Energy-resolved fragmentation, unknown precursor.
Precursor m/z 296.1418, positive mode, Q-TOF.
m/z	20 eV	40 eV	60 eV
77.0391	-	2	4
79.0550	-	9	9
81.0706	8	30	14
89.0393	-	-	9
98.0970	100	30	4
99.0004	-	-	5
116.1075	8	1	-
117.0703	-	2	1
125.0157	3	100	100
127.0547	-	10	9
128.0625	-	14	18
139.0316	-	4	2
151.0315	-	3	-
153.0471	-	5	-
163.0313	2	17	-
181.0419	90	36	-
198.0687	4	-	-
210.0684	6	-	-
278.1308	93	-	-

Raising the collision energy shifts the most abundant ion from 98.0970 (C6H12N+) to 125.0157 (C7H6Cl+).
{"adduct": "[M+H]+", "formula": "C16H22ClNO2", "smiles": "O=C(CCCc1ccc(Cl)cc1)NCC1CCCC1O"}
